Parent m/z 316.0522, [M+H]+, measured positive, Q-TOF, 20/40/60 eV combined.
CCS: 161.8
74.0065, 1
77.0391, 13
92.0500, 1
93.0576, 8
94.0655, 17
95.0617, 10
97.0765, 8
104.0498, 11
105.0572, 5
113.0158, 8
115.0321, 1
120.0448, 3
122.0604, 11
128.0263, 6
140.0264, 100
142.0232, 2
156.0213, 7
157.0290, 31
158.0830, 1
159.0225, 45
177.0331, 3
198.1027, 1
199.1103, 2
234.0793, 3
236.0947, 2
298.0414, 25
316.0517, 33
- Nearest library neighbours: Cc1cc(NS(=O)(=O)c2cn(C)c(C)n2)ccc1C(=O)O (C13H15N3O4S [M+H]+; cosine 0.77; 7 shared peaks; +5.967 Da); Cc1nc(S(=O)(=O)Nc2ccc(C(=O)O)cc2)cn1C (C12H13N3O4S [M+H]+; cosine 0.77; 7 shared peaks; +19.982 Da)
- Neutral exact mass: 315.0444
- Candidate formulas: C12H14ClN3O3S (+1.5 ppm), C9H15ClFN3O4S (-2.1 ppm), C11H14N3O4PS (+2.1 ppm), C8H12F3N5OS2 (+4.4 ppm), C8H18N3O4PS2 (-8.6 ppm); 69 CHNOPSFCl formulas within 10 ppm
- Formula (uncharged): C12H14ClN3O3S
- Determine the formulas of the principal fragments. 298.0414 C12H13ClN3O2S+; 159.0225 C5H7N2O2S+; 140.0264 C7H7ClN+
- Do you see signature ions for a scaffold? 77.0391 = phenyl
- Canonical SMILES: c1(S(=O)(=O)Nc2cccc(CO)c2Cl)cn(C)c(C)n1
